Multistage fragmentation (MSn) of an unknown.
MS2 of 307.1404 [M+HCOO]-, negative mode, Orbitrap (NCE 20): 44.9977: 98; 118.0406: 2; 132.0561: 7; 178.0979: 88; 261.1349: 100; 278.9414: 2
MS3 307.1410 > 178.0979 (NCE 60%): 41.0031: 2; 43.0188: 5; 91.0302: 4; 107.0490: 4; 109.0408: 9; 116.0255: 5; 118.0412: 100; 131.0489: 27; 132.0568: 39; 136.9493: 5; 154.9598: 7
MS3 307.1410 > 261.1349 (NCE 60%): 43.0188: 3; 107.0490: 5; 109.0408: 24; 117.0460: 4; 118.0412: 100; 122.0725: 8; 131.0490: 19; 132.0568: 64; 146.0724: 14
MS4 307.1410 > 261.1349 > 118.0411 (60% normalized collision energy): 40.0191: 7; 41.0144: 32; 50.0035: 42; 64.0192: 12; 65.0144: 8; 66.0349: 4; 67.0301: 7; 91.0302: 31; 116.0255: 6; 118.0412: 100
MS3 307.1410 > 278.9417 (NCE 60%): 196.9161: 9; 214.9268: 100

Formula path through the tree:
C14H19N4O4- -(C5H7NO3)-> C9H12N3O-
C14H19N4O4- -(CH2O2)-> C13H17N4O2- -(C7H13NO2)-> C6H4N3-
- Composition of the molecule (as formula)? C13H18N4O2
- What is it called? 3-cyclopropyl-1-[2-(morpholin-4-yl)pyridin-3-yl]urea
- Canonical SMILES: O=C(Nc1cccnc1N1CCOCC1)NC1CC1
